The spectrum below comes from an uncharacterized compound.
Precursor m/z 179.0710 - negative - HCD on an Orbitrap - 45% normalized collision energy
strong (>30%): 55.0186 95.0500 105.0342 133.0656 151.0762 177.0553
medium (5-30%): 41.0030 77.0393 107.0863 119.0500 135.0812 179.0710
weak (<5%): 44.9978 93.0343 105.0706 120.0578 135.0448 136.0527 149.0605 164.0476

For [M-H]- the neutral molecule weighs 179.0710 + 1.0073 = 180.0783.
Note: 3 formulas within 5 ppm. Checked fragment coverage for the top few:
C8H14F2S -0.8 ppm, 12%
C10H12O3 -2.0 ppm, 100%
C5H13ClN4O +2.7 ppm, 15%
m/z 133.0656 fits C9H9O- from C10H12O3 but has no sub-formula in C5H13ClN4O.
The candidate C10H12O3 wins on explained fragment intensity; error -2.0 ppm, RDBE 5.
Main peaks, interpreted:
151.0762 C9H11O2-, loss of carbon monoxide (CO)
133.0656 C9H9O-, loss of CH2O2
107.0863 C8H11-, loss of C2O3
105.0342 C7H5O-, loss of C3H6O2
95.0500 C6H7O-, loss of C4H4O2
Fragments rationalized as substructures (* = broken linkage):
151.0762 *c1c(CC)cc(O)c(C)c1O
Which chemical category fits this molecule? Organic oxygen compounds > Organooxygen compounds > Carbonyl compounds
The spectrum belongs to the C10H12O3 compound CCc1cc(O)c(C)c(O)c1C=O.
